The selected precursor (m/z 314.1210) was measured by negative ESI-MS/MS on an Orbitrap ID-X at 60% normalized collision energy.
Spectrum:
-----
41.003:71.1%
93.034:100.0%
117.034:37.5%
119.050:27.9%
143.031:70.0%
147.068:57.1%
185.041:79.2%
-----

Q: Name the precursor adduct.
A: [M-H]-
Q: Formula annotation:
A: C15H19F2NO4
Q: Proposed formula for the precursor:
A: C15H18F2NO4-
Q: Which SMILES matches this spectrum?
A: O=C(O)CCCN1CCOC(c2ccc(OC(F)F)cc2)C1
